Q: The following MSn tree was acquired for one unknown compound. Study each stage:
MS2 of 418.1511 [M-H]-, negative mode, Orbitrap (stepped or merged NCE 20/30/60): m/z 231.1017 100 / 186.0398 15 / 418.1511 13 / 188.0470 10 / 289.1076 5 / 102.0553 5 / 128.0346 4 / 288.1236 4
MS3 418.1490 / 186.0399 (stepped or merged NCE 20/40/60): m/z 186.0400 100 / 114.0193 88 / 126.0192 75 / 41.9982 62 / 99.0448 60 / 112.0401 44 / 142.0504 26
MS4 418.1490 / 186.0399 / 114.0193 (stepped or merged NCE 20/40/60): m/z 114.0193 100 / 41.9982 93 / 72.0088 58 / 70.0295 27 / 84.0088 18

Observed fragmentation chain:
C21H24NO8-, minus C14H16O3 gives C7H8NO5-, minus C3H4O2 gives C4H4NO3-
1. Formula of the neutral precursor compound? C21H25NO8
2. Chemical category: Carboxylic acids and derivatives / Amino acids, peptides, and analogues
3. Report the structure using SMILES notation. CCCCc1cc(=O)oc2c(C)c(OCC(=O)NC(CCC(=O)O)C(=O)O)ccc12
4. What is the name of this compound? EiM07-16978
